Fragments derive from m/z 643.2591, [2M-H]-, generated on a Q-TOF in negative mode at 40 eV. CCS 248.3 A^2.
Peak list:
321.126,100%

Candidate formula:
C16H19FN2O4
